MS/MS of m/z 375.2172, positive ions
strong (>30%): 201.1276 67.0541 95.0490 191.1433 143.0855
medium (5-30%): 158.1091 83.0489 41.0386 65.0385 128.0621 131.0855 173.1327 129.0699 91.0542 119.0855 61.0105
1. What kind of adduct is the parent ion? [M+H-2H2O]+
2. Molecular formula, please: C22H34O7
3. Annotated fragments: 201.1276 C14H17O+; 191.1433 C13H19O+; 158.1091 C12H14+; 95.0490 C6H7O+; 67.0541 C5H7+
4. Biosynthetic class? Terpenoids / Diterpenoids / Labdane diterpenoids
5. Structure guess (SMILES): C=CC1(C)CC(=O)C2(O)C(C)(O1)C(OC(C)=O)C(O)C1C(C)(C)CCC(O)C12C
6. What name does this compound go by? forskolin
7. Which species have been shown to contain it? Plectranthus barbatus
8. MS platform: Orbitrap ID-X, MSn scans merged into one pseudo-MS2
9. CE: stepped or merged NCE 20/30/40/60
